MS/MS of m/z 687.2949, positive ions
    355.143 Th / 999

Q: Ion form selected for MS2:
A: [2M+Na]+
Q: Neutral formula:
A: C18H21FN2O3
Q: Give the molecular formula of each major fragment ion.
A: 355.143 C18H21FN2NaO3+
Q: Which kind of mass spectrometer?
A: Bruker timsTOF Pro 2
Q: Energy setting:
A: 20/40/60 eV combined
Q: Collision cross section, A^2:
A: 254.2
